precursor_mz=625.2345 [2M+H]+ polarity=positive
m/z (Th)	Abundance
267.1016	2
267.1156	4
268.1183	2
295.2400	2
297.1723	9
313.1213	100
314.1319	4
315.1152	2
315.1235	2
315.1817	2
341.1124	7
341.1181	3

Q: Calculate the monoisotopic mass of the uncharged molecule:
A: 312.1144
Q: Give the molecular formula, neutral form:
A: C14H20N2O4S
Q: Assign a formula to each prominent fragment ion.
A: 313.1213 C14H21N2O4S+; 267.1156 C13H19N2O2S+
Q: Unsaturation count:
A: 6
Q: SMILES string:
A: N(C(=O)c1scnc1COC)C1(C(=O)O)CCCCCC1
Q: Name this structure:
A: 1-[4-(methoxymethyl)-1,3-thiazole-5-amido]cycloheptane-1-carboxylic acid
Q: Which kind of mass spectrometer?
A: Bruker timsTOF Pro 2
Q: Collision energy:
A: 20 eV
Q: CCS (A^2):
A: 240.7
